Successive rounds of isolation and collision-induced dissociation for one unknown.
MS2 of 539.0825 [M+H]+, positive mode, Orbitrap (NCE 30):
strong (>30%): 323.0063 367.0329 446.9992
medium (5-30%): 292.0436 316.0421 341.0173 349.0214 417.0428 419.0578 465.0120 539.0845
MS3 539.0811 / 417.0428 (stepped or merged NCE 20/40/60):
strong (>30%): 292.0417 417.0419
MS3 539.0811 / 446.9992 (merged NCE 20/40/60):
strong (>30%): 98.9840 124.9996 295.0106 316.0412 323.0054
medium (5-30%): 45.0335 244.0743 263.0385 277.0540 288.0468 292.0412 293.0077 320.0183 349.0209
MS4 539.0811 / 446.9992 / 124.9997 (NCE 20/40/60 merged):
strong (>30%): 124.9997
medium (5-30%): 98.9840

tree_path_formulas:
C21H24N4O7PS2+, minus C4H10O2S gives C17H14N4O5PS+
C21H24N4O7PS2+, minus C4H12O2 gives C17H12N4O5PS2+, minus C15H6N4OS2 gives C2H6O4P+
formula	C21H23N4O7PS2
class	Organoheterocyclic compounds > Diazanaphthalenes > Benzodiazines
smiles	CC(C)(C)S(=O)(=O)c1cc2c(Nc3ccc4scnc4c3)ncnc2cc1OCCOP(=O)(O)O
